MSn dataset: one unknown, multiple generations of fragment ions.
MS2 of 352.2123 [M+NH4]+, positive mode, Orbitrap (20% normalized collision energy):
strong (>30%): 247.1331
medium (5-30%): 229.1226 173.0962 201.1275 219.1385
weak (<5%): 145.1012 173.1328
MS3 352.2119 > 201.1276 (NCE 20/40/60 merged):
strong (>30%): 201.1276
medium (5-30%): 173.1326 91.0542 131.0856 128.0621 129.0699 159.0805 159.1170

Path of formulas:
C19H30NO5+ -(C5H13NO4)-> C14H17O+
Formula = C19H26O5
Np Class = Terpenoids > Sesquiterpenoids
Smiles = CC(C)C(=O)OC1C2C(CC(C)C3C=CC(=O)C31C)OC(=O)C2C
Name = Arnicolide C
Reported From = Centipeda minima
